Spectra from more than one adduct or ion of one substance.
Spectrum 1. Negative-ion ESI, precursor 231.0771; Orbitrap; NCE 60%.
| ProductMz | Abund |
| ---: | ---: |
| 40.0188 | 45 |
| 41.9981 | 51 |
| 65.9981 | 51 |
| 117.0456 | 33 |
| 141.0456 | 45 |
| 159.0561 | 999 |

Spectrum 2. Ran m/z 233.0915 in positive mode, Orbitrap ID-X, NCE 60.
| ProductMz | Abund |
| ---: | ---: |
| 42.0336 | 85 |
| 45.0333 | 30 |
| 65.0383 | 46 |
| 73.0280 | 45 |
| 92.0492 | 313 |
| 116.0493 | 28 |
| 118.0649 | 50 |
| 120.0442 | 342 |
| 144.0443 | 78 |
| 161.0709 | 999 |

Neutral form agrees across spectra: 232.0844 from 231.0771 as [M-H]-, 232.0842 from 233.0915 as [M+H]+.
1. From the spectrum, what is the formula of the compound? C12H12N2O3
2. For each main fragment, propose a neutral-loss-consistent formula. from the [M-H]- precursor, 159.0561 C9H7N2O-, 141.0456 C9H5N2-, 117.0456 C7H5N2-, 41.9981 CNO-
3. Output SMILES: Cc1nc2ccccc2c(=O)n1CCC(=O)O
4. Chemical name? 3-(2-METHYL-4-OXO-4H-QUINAZOLIN-3-YL)-PROPIONIC ACID
